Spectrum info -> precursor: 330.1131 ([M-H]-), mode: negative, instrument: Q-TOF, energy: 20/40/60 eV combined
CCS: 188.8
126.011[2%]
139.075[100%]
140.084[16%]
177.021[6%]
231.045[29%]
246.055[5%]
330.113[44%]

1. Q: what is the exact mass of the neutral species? 331.1200
2. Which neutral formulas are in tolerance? C13H18F5NO3 (-0.9 ppm), C16H18ClN5O (+1.2 ppm), C10H22FN3O6S (-2.9 ppm), C15H22ClNO5 (+5.2 ppm), C14H22NO6P (+5.7 ppm); 61 CHNOPSFCl formulas within 10 ppm
3. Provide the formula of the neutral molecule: C16H18ClN5O
4. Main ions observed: 246.055 C11H9ClN5-; 140.084 C6H10N3O-
5. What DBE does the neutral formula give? 10
6. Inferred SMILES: CCCCc1nnc(NCc2cnn(-c3ccc(Cl)cc3)c2)o1
